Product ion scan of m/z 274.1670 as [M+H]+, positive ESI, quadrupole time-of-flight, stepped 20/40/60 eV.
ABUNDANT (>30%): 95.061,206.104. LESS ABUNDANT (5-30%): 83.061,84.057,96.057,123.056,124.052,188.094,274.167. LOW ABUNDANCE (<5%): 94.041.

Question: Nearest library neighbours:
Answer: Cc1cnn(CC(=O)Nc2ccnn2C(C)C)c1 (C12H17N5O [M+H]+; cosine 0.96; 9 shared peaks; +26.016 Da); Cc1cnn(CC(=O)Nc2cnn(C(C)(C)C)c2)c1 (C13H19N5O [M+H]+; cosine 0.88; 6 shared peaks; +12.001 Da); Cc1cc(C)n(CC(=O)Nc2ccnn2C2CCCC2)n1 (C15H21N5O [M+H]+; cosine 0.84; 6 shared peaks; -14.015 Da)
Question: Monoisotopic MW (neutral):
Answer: 273.1590
Question: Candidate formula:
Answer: C14H19N5O
Question: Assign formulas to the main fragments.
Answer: 206.104 C9H12N5O+, 96.057 C4H6N3+, 95.061 C5H7N2+
Question: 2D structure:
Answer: Cc1cnn(CC(=O)Nc2ccnn2C2CCCC2)c1
